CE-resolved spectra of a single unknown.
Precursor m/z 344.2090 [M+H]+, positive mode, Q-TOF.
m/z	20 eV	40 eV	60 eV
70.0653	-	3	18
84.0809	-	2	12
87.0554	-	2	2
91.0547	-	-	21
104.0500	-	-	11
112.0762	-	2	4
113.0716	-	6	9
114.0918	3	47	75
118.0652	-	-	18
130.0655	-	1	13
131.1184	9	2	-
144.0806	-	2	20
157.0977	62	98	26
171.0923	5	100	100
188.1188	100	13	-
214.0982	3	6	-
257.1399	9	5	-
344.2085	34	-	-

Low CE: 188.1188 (C11H14N3+) most intense. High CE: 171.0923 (C11H11N2+) most intense.
- Interpreted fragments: 188.1188 C11H14N3+; 171.0923 C11H11N2+; 157.0977 C7H13N2O2+; 114.0918 C6H12NO+; 84.0809 C5H10N+; 70.0653 C4H8N+
- Molecular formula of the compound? C18H25N5O2
- Enter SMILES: O=C(NCCc1ccn(-c2ccccc2)n1)NCCN1CCOCC1
